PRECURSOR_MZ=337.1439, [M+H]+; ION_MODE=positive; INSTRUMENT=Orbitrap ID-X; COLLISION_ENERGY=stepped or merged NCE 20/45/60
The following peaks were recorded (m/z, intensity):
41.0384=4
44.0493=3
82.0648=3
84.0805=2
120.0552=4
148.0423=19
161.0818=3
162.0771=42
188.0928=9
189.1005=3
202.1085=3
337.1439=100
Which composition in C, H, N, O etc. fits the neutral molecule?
C14H20N6O2S
Detected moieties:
sulfonamide; pyrimidine
In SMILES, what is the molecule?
Cc1cc(N2CC(CN(C)S(=O)(=O)C3CC3)C2)n2ncnc2n1
Annotated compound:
N-methyl-N-[(1-{5-methyl-[1,2,4]triazolo[1,5-a]pyrimidin-7-yl}azetidin-3-yl)methyl]cyclopropanesulfonamide
